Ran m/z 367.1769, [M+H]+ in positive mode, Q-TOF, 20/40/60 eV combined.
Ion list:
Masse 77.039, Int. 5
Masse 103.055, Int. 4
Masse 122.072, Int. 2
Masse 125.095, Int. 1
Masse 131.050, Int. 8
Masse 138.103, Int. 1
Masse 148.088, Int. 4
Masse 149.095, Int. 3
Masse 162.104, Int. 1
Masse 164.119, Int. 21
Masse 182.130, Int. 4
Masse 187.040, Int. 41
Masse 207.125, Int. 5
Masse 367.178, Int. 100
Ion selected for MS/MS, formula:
C20H23N4O3+
Assign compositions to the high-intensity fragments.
207.125 C10H15N4O+, 187.040 C11H7O3+, 164.119 C9H14N3+, 131.050 C9H7O+, 77.039 C6H5+
Which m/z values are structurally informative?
77.039 = phenyl
Which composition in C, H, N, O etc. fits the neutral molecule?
C20H22N4O3
Unsaturation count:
12
Please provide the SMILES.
CC(C)c1nc2n(n1)CC(NC(=O)c1ccc(Oc3ccccc3)o1)CC2
